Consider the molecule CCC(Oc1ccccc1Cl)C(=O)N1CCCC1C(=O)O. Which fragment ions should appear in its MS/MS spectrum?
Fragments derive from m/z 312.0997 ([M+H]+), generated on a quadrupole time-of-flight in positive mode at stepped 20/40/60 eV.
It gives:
No.	Ion m/z	Relative
1	70.067	0.25
2	99.001	0.13
3	111.000	0.14
4	114.056	0.29
5	116.071	0.32
6	126.995	0.11
7	138.092	0.10
8	141.011	0.59
9	169.042	1.00
10	185.105	0.10
11	266.096	0.26
12	312.100	0.36
